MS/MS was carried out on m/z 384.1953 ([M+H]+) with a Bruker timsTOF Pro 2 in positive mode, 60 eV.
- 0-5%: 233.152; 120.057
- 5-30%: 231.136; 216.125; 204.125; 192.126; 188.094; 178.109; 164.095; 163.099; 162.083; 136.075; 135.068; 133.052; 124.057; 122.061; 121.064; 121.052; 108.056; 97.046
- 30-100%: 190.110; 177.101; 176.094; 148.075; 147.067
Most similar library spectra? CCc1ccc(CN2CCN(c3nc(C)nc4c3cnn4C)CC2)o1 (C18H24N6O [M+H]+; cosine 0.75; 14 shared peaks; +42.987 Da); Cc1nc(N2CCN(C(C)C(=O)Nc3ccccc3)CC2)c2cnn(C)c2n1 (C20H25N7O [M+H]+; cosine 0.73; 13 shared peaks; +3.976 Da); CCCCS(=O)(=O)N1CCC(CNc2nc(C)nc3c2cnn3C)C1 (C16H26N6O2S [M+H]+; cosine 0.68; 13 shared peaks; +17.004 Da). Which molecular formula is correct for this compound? C19H22FN7O. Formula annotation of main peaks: 178.109 C8H12N5+; 177.101 C10H13N2O+; 124.057 C7H7FN+. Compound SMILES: Cc1nc(N2CCN(C(C(N)=O)c3ccc(F)cc3)CC2)c2cnn(C)c2n1.
